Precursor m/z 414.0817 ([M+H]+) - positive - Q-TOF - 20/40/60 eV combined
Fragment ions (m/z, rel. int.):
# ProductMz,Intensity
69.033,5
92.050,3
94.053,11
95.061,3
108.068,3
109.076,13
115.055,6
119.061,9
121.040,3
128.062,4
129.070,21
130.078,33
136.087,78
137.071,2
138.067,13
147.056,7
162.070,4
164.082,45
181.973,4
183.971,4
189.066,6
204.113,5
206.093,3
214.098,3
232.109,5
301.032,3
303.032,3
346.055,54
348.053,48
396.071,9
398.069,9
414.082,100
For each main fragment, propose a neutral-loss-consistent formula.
346.055 C16H17BrN3O+; 164.082 C8H10N3O+; 136.087 C7H10N3+
Neutral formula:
C20H20BrN3O2
Annotated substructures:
amide, benzene ring, pyridine, aryl bromide
Annotated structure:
O=C(NC1CC(c2ccc(Br)cc2)C1)c1ccnc(NC(=O)C2CC2)c1
